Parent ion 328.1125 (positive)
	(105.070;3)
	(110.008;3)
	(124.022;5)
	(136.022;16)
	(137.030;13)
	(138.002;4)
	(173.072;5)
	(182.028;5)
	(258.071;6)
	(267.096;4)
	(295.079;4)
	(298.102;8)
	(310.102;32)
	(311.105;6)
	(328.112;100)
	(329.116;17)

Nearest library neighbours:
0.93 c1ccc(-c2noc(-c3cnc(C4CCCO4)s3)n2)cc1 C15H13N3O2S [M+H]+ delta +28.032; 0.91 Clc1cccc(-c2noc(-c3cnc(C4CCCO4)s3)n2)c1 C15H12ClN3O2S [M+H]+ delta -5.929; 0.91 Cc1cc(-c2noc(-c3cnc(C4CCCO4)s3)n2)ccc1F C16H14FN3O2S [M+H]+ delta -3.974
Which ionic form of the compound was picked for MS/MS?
[M+H]+
Formulas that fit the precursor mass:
C13H20ClF2NO4 (+1.0 ppm), C11H16F3N3O5 (+3.1 ppm), C17H17N3O2S (+3.3 ppm), C13H23ClFNO3S (-5.8 ppm); 58 CHNOPSFCl formulas within 10 ppm
Which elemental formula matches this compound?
C17H17N3O2S
Which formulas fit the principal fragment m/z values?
310.102 C17H16N3OS+, 137.030 C7H7NS+, 136.022 C7H6NS+
What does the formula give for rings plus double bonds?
11
Give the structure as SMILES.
c1cc(-c2noc(-c3cnc(C4CCCO4)s3)n2)ccc1CC
Which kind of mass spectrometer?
Bruker timsTOF Pro 2
Collision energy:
stepped 20/40/60 eV
Collision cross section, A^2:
185.9
